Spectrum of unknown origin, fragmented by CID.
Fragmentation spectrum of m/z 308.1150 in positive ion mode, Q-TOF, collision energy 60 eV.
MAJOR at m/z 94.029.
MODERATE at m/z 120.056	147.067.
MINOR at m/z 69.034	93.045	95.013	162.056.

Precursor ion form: [M+H]+. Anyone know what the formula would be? C16H13N5O2. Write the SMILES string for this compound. Cc1oc(-c2ccco2)nc1Cn1ccnc1-c1cnccn1.
